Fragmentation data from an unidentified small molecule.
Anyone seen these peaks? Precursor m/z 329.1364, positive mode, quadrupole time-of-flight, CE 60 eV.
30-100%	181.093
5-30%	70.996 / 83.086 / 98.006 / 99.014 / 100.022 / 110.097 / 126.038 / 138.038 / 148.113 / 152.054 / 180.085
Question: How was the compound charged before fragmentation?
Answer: [M+H]+
Question: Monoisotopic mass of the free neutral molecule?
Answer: 328.1279
Question: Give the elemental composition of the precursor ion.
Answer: C15H25N2O2S2+
Question: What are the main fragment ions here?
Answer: 181.093 C10H15NS+; 180.085 C10H14NS+; 138.038 C7H8NS+; 83.086 C6H11+; 70.996 C3H3S+
Question: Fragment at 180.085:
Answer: C10H14NS+
Question: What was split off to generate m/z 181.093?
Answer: C5H10NO2S
Question: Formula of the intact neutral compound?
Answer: C15H24N2O2S2
Question: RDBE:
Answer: 5
Question: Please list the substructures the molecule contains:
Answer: amide, thiazole
Question: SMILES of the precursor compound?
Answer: CCCNC(=O)CS(=O)Cc1csc(C2CCCCC2)n1
